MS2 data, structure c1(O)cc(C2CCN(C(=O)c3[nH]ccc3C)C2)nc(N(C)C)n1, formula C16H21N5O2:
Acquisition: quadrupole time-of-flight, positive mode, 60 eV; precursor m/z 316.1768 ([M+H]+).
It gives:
71.061, 15; 80.050, 11 C5H6N+; 82.066, 6 C5H8N+; 94.066, 7; 108.045, 36 C6H6NO+; 110.061, 100 C6H8NO+; 122.061, 7 C7H8NO+; 133.041, 5 C7H5N2O+; 135.056, 5 C7H7N2O+; 166.098, 18 C8H12N3O+; 178.099, 26 C9H12N3O+; 180.114, 72 C9H14N3O+
Ion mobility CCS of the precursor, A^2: 172.8
